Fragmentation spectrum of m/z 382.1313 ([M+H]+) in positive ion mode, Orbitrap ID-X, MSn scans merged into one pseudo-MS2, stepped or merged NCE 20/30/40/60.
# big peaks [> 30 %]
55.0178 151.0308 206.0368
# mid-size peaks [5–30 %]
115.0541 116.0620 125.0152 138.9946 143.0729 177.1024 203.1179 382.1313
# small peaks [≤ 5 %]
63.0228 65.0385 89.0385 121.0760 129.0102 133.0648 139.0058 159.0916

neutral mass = 381.1244
formula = C21H20ClN3O2
fragments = 206.0368 C11H9ClNO+; 116.0620 C9H8+; 55.0178 C3H3O+
rdbe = 13
smiles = CC(Nc1ccc2c(c1)CCCC(=O)N2)c1ncc(-c2ccc(Cl)cc2)o1
